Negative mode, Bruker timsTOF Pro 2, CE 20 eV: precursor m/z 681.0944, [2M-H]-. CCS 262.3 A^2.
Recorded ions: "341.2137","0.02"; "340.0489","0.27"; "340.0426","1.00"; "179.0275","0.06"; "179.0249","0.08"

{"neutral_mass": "341.0504", "formula": "C13H15N3O4S2", "smiles": "COc1ccc2nc(NC(=O)NC3CCS(=O)(=O)C3)sc2c1"}
